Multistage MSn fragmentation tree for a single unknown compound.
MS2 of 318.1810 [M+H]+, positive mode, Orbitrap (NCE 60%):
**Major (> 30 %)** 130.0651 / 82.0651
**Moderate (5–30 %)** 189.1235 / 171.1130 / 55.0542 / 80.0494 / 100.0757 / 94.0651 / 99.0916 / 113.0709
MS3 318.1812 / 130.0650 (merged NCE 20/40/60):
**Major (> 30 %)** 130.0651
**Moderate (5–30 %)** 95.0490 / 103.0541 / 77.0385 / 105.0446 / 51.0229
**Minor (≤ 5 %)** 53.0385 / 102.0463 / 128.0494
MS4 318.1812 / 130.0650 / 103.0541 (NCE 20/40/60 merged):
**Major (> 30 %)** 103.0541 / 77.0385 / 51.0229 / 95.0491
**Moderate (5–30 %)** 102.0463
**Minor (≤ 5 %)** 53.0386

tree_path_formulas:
C17H24N3O3+, minus C8H16N2O3 gives C9H8N+, minus CHN gives C8H7+
Composition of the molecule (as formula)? C17H23N3O3
Predicted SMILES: COCC(=O)NC1CC(CO)N(Cc2c[nH]c3ccccc23)C1
